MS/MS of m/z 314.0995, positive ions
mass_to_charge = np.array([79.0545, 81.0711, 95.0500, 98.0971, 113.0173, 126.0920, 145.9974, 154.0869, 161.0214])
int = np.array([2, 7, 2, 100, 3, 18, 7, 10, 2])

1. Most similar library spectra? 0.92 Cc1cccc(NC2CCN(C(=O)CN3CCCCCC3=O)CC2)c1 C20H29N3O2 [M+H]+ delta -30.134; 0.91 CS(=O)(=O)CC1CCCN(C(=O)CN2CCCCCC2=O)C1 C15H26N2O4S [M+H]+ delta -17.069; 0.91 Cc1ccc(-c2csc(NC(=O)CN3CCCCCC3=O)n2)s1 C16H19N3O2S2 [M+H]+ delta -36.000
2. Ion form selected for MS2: [M+H]+
3. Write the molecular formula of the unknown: C13H19N3O2S2
4. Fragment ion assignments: 154.0869 C8H12NO2+; 126.0920 C7H12NO+; 98.0971 C6H12N+
5. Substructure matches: amide, lactam, thioether, thiazole
6. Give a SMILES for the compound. CSc1sc(NC(=O)CN2CCCCCC2=O)nc1C
7. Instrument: Bruker timsTOF Pro 2
8. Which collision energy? 60 eV
9. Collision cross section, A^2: 173.2
